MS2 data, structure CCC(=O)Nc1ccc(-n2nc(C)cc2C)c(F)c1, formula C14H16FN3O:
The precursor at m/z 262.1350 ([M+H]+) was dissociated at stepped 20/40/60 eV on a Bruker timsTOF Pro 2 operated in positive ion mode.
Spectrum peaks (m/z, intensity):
#,mz,rel. int.,Annotation
1,125.0523,4,
2,138.0720,3,C8H9FN+
3,145.0768,6,
4,148.0564,3,C9H7FN+
5,150.0596,11,
6,165.0805,6,
7,166.0780,6,
8,186.1036,2,
9,206.1097,9,C11H13FN3+
10,222.1045,3,
11,262.1369,100,C14H17FN3O+
CCS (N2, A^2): 162.6
